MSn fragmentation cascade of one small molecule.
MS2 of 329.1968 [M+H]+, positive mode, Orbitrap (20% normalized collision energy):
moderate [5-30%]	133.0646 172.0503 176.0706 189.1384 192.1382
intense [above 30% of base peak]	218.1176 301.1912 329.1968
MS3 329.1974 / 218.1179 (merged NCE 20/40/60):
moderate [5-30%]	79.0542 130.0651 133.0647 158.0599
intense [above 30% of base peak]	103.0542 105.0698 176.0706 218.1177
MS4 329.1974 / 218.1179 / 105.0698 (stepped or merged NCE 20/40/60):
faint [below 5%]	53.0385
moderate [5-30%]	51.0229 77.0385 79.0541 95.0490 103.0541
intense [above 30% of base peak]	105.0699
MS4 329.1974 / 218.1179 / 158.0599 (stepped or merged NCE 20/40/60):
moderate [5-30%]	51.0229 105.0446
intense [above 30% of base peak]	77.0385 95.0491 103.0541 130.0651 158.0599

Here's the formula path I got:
C18H25N4O2+, minus C5H9N3 gives C13H16NO2+, minus C5H7NO2 gives C8H9+
C18H25N4O2+, minus C5H9N3 gives C13H16NO2+, minus C3H8O gives C10H8NO+
Formula: C18H24N4O2
Smiles: CCCOc1ccc2c(c1)CCN(C(=O)Cc1cn(CC)nn1)C2
